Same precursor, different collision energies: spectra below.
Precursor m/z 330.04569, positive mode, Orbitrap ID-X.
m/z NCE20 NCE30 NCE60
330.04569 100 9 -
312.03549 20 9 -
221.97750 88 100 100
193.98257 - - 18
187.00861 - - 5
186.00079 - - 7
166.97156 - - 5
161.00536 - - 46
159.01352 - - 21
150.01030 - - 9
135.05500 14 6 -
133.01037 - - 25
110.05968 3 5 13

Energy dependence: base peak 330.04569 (C16H13ClN3OS+) at low CE -> 221.97750 (C10H5ClNOS+) at high CE.
- What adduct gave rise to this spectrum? [M+H]+
- Neutral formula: C16H12ClN3OS
- What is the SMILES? O=C(NCc1ccccn1)c1sc(Cl)nc1-c1ccccc1
